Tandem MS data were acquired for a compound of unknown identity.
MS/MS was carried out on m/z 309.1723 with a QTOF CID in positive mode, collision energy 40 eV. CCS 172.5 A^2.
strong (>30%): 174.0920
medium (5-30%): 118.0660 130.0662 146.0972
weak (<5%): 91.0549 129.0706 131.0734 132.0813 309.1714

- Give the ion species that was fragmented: [M+H]+
- Write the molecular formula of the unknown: C18H20N4O
- Compound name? 1-(3-{[(2-cyclopropylpyrimidin-4-yl)amino]methyl}phenyl)pyrrolidin-2-one
- Structure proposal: O=C1CCCN1c1cccc(CNc2ccnc(C3CC3)n2)c1
